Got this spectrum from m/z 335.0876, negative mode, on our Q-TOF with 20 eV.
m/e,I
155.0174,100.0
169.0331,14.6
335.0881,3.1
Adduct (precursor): [M-H]-. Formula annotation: C16H17FN2O3S. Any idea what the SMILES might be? c1cc(C)ccc1S(=O)(=O)CC(C)NC(=O)c1ccncc1F. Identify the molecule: 3-fluoro-N-[1-(4-methylbenzenesulfonyl)propan-2-yl]pyridine-4-carboxamide.
